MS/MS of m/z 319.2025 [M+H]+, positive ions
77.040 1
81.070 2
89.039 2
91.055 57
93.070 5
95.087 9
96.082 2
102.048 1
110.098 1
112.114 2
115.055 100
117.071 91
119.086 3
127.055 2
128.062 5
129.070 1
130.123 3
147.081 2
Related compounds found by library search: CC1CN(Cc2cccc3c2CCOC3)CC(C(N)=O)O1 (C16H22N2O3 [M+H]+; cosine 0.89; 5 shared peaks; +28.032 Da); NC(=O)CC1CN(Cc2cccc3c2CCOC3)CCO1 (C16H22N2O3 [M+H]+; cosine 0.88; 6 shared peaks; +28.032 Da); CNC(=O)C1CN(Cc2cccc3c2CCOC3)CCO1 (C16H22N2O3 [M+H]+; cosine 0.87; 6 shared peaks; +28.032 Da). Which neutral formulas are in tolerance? C18H26N2O3 (+2.8 ppm), C18H26F4 (-5.8 ppm), C11H23FN8O2 (+7.6 ppm), C18H29ClF2 (+8.3 ppm); 18 CHNOPSFCl formulas within 10 ppm. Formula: C18H26N2O3. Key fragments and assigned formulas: 128.062 C10H8+; 117.071 C9H9+; 115.055 C9H7+; 95.087 C7H11+; 91.055 C7H7+. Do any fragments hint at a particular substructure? 91.055 = benzyl/tropylium. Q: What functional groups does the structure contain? alcohol, urea, benzene ring, pyrrolidine. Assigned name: N-[(3,4-dihydro-1H-2-benzopyran-5-yl)methyl]-2-ethyl-3-(hydroxymethyl)pyrrolidine-1-carboxamide. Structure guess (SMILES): CCC1C(CO)CCN1C(=O)NCc1cccc2c1CCOC2. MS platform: Bruker timsTOF Pro 2. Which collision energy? 60 eV. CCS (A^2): 176.8.
